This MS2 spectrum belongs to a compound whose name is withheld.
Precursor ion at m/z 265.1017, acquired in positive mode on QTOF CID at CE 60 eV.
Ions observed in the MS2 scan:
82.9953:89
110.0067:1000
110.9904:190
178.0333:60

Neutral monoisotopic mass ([M+H]+): 265.1017 - 1.0073 = 264.0944 Da
Elemental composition C13H16N2O2S (+4.4 ppm, RDBE 7), picked from 24 formulas within 10 ppm.
Candidate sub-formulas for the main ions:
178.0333 C9H8NOS+, loss of C4H9NO
82.9953 C4H3S+, loss of C9H14N2O2
The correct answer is 2-[5-methyl-2-(thiophen-3-yl)-1,3-oxazol-4-yl]-N-(propan-2-yl)acetamide, C13H16N2O2S, SMILES Cc1oc(-c2ccsc2)nc1CC(=O)NC(C)C.
